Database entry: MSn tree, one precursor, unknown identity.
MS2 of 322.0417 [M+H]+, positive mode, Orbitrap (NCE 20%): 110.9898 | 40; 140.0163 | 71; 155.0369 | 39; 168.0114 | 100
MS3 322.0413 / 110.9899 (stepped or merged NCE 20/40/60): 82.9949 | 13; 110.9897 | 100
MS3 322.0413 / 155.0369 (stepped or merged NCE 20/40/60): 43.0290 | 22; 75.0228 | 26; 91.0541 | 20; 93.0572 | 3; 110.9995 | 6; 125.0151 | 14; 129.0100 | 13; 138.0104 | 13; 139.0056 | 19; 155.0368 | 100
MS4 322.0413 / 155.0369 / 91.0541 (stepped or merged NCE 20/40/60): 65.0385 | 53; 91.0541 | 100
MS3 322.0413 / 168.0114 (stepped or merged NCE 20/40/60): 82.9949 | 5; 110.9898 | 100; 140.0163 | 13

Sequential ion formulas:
C14H13ClN3O2S+, minus C9H10ClN3O gives C5H3OS+
C14H13ClN3O2S+, minus C7H5NO2S gives C7H8ClN2+
C14H13ClN3O2S+, minus C7H7ClN2 gives C7H6NO2S+
{"formula": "C14H12ClN3O2S", "smiles": "O=C(CNC(=O)c1cccs1)NN=Cc1cccc(Cl)c1"}
